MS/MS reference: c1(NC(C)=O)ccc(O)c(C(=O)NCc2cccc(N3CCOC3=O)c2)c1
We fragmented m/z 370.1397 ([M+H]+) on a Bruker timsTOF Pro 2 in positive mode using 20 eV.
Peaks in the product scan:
{136.0400(19)[C7H6NO2+] 176.0713(62)[C10H10NO2+] 178.0506(86)[C9H8NO3+] 193.0979(32)[C10H13N2O2+] 285.1244(9)[C16H17N2O3+] 311.1037(25)[C17H15N2O4+] 327.1337(4)[C18H19N2O4+] 328.1297(100)[C17H18N3O4+] 335.1024(4)[C19H15N2O4+] 352.1289(6)[C19H18N3O4+] 353.1142(20)[C19H17N2O5+] 370.1398(22)[C19H20N3O5+]}
Collision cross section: 183.6
